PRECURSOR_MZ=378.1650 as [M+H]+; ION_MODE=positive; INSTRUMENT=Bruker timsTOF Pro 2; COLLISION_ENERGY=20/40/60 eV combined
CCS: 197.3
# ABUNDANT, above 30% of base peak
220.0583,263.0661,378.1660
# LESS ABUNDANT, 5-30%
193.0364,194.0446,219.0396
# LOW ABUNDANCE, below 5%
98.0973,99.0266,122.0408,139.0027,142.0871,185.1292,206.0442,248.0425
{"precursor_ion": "C19H25FN3O2S+", "formula": "C19H24FN3O2S", "groups": "alcohol; urea; benzene ring; piperidine; thiazole; aryl fluoride", "smiles": "Cc1nc(-c2ccc(F)cc2)sc1C(C)NC(=O)N1CCC(C)(O)CC1"}
